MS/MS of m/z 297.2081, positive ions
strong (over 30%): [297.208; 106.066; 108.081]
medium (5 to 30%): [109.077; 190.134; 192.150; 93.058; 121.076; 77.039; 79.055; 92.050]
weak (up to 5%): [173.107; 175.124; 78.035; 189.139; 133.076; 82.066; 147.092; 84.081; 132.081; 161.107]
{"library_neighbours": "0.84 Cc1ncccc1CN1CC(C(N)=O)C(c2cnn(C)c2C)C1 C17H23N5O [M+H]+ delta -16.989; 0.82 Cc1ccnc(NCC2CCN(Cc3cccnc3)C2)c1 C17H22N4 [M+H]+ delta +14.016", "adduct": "[M+H]+", "formula": "C18H24N4", "groups": "tertiary amine, pyridine, pyrrolidine", "name": "4-methyl-N-({1-[(2-methylpyridin-3-yl)methyl]pyrrolidin-3-yl}methyl)pyridin-2-amine", "smiles": "Cc1ccnc(NCC2CCN(Cc3cccnc3C)C2)c1", "instrument": "Bruker timsTOF Pro 2", "collision_energy": "stepped 20/40/60 eV", "ccs": "168.0"}
